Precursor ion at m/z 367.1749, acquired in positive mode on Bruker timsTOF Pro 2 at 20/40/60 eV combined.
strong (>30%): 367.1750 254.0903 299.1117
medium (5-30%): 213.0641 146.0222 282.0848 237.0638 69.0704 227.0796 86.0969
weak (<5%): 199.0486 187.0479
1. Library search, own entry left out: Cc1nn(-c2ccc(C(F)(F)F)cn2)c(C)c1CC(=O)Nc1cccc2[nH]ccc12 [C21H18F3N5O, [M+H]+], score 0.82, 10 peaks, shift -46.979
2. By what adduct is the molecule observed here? [M+H]+
3. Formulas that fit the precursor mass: C18H21F3N4O (+2.4 ppm), C10H25F3N6O3S (+4.2 ppm), C18H27ClN4S (+8.5 ppm); 68 CHNOPSFCl formulas within 10 ppm
4. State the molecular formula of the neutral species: C18H21F3N4O
5. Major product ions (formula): 299.1117 C13H14F3N4O+, 254.0903 C12H11F3N3+, 146.0222 C6H3F3N+
6. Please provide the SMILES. Cc1nn(-c2ccc(C(F)(F)F)cn2)c(C)c1CC(=O)NC(C)C1CC1
